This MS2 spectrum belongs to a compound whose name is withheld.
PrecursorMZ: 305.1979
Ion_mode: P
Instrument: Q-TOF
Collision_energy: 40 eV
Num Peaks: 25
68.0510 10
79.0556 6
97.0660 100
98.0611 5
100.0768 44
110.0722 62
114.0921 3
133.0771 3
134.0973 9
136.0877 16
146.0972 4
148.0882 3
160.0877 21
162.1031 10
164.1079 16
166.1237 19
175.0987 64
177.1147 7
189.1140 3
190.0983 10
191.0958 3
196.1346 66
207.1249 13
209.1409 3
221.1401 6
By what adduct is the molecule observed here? [M+H]+
Formula: C16H24N4O2
Elucidated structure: COC1CC(c2nc(C3CC3)n[nH]2)N(CC2=CCCOC2)C1
